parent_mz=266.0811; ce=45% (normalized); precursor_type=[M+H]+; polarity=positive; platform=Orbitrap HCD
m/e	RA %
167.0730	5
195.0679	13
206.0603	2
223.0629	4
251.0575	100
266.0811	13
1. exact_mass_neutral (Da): 265.0739
2. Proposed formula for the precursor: C16H12NO3+
3. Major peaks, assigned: 251.0575 C15H9NO3+; 223.0629 C14H9NO2+; 195.0679 C13H9NO+
4. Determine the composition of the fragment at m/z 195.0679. C13H9NO+
5. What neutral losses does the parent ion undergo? CH3 (a methyl radical) to 251.0575
6. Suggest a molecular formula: C16H11NO3
7. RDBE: 12
8. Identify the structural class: Alkaloids and derivatives / Aristolactams
9. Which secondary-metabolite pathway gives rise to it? Alkaloids > Tyrosine alkaloids
10. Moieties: lactam, phenol, methoxy, benzene ring
11. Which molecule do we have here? Piperolactam A
12. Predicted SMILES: COc1cc2c3c(cc4ccccc4c3c1O)NC2=O
